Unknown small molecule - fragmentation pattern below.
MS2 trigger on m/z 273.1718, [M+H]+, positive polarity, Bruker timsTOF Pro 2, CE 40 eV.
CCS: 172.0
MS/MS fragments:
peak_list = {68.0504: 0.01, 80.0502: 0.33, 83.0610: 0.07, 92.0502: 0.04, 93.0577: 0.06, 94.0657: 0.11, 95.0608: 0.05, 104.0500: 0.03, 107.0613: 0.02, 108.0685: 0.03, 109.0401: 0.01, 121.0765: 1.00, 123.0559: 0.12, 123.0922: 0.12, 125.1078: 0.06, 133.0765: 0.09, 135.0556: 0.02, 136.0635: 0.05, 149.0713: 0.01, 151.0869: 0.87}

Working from [M+H]+: M = 273.1718 - 1.0073 = 272.1645 Da.
Q: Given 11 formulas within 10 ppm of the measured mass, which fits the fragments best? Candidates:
C12H21FN4O2 -1.2 ppm, 95%
C15H20N4O +3.0 ppm, 100%
C13H25N2O2P -3.1 ppm, 95%
C8H17FN10 +8.7 ppm, 65%
C12H24N4OS -9.4 ppm, 95%
C15H20N4O accounts for the largest share of fragment intensity and is selected (+3.0 ppm, RDBE 8).
Assign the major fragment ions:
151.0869 C8H11N2O+, loss of C7H10N2
133.0765 C8H9N2+, loss of C7H12N2O
125.1078 C7H13N2+, loss of C8H8N2O
123.0922 C7H11N2+, loss of C8H10N2O
123.0559 C6H7N2O+, loss of C9H14N2
121.0765 C7H9N2+, loss of C8H12N2O
94.0657 C6H8N+, loss of C9H13N3O
83.0610 C4H7N2+, loss of C11H14N2O
80.0502 C5H6N+, loss of C10H15N3O
Bond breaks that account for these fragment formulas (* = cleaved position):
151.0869 *C(=O)c1c(C)n[nH]c1C(C)C
125.1078 *c1c(C)n[nH]c1C(C)C
123.0922 *c1c(C)n[nH]c1C(C)C
121.0765 *N(C)Cc1ccncc1
The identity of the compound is Cc1n[nH]c(C(C)C)c1C(=O)N(C)Cc1ccncc1, formula C15H20N4O.
